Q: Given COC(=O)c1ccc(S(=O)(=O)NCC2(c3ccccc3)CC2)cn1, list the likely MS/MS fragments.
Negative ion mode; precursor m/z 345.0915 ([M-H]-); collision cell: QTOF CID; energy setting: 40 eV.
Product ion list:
[136.041, 100%] (C7H6NO2-)|[200.002, 45%] (C7H6NO4S-)|[152.035, 39%]|[151.051, 18%]|[281.130, 10%]|[92.038, 8%]|[117.071, 7%] (C9H9-)|[345.092, 5%] (C17H17N2O4S-)|[64.971, 5%] (HO2S-)|[63.963, 3%] (O2S-)|[115.055, 3%] (C9H7-)|[215.012, 3%] (C7H7N2O4S-)|[93.022, 3%]|[93.025, 2%]|[92.042, 2%]|[215.015, 2%]
